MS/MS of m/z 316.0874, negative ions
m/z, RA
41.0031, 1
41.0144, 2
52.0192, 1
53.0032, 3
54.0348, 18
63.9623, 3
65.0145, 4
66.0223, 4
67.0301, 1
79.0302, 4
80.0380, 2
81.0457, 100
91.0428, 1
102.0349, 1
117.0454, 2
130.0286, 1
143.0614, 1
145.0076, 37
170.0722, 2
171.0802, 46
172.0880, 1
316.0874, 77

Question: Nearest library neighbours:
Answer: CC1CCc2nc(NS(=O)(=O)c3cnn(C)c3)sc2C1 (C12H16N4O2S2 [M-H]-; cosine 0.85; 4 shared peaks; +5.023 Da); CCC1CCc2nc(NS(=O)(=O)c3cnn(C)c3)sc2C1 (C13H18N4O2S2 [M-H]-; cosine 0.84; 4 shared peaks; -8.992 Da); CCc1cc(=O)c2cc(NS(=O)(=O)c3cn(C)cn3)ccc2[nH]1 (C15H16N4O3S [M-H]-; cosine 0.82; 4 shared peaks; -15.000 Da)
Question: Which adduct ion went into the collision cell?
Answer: [M-H]-
Question: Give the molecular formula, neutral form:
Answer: C14H15N5O2S
Question: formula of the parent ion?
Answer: C14H14N5O2S-
Question: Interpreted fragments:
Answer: 171.0802 C10H9N3-; 145.0076 C4H5N2O2S-; 81.0457 C4H5N2-
Question: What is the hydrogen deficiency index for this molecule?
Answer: 10
Question: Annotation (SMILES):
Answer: c1c(S(=O)(=O)Nc2cc(C)nn2-c2ccccc2)cnn1C
Question: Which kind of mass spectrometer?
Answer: Orbitrap ID-X, MSn scans merged into one pseudo-MS2
Question: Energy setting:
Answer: NCE 20/40/45/60 merged
